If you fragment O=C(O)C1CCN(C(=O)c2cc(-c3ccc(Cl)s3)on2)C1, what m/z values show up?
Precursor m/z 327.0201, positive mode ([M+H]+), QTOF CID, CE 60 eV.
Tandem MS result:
68.050 : 14, 70.066 : 17, 72.985 : 15, 76.019 : 16, 96.045 : 13, 111.994 : 34, 119.990 : 23, 128.957 : 50, 132.999 : 18, 144.951 : 81,
153.965 : 14, 155.967 : 100, 166.960 : 24
